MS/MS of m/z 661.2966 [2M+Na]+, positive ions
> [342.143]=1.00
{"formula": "C16H21N3O4", "fragments": "342.143 C16H21N3NaO4+", "instrument": "Bruker timsTOF Pro 2", "collision_energy": "20/40/60 eV combined", "ccs": "245.6"}
